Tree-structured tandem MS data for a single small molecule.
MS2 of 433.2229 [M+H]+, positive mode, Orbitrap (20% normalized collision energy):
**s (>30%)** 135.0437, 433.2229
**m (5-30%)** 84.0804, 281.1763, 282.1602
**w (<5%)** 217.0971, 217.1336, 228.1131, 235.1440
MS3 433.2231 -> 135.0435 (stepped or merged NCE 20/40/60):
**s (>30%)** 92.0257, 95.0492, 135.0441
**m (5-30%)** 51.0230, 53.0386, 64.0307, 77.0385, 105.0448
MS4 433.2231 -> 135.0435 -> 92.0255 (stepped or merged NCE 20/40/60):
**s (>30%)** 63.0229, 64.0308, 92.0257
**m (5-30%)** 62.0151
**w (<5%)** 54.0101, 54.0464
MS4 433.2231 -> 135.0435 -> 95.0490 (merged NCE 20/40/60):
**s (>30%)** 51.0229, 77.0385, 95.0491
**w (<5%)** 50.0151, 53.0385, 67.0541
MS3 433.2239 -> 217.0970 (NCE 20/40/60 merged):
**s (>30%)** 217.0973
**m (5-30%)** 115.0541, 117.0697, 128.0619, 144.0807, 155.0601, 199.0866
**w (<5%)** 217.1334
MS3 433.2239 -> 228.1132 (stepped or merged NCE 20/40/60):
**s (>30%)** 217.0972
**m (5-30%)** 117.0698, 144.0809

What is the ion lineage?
C25H29N4O3+ -(C17H22N4O)-> C8H7O2+ -(C2H3O)-> C6H4O+
C25H29N4O3+ -(C17H22N4O)-> C8H7O2+ -(C2O)-> C6H7O+
C25H29N4O3+ -(C13H16N2O)-> C12H13N2O2+
C25H29N4O3+ -(C12H15NO2)-> C13H14N3O+
Elemental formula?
C25H28N4O3
In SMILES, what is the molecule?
COc1ccccc1C(=O)NC1CCN(C(=O)c2cc(-c3ccc(C)cc3C)n[nH]2)CC1
